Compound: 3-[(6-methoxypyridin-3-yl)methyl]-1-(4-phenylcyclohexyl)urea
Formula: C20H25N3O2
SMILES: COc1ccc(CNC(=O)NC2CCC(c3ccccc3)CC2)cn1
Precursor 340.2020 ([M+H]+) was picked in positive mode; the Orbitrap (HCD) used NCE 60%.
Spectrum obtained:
ABUNDANT	165.0659
LESS ABUNDANT	151.0502	150.0424	123.0678	122.0600	108.0443
LOW ABUNDANCE	133.0396	110.0600
